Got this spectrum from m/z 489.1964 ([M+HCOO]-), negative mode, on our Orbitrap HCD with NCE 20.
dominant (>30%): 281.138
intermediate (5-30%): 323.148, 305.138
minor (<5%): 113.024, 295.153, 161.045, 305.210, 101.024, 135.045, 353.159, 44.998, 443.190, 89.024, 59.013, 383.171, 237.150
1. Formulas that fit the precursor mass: C19H38Cl2N2O3S (+0.4 ppm), C16H26F2N10OS (+0.5 ppm), C21H32O10 (-3.0 ppm); 86 CHNOPSFCl formulas within 5 ppm
2. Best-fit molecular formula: C21H32O10
3. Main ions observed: 323.148 C17H23O6-; 305.138 C17H21O5-; 281.138 C15H21O5-
4. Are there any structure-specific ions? 113.024 = hexuronic-acid or hexose ring fragment
5. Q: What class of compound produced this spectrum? Sesquiterpenoids
6. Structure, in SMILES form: C1(O)C(OC(=O)C=C(C)C=CC2(O)C3(C)COC2(C)CC(O)C3)OC(CO)C(O)C1O
